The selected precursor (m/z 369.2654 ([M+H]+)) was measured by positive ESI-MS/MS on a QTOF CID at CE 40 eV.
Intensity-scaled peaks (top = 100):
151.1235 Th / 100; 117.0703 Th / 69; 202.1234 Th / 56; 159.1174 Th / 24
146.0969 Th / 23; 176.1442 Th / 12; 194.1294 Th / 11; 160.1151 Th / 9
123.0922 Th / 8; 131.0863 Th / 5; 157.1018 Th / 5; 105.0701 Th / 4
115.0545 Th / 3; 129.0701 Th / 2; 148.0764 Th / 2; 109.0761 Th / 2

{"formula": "C22H32N4O", "smiles": "Cc1nn(C)c(C)c1CC(C)NC(=O)N1CCc2ccccc2C(C)(C)C1"}
